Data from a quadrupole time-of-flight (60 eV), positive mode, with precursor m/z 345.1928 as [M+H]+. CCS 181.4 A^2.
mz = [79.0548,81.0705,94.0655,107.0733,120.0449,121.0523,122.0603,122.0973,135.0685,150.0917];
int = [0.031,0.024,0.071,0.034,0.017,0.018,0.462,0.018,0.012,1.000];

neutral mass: 344.1848
precursor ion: C18H25N4O3+
fragments: 150.0917 C9H12NO+; 122.0603 C7H8NO+; 94.0655 C6H8N+
formula: C18H24N4O3
rdbe: 9
groups: amide, pyrrolidine
smiles: n1nc(C)oc1C12COCC1CN(C(=O)c1cc(C)n(CC)c1C)C2
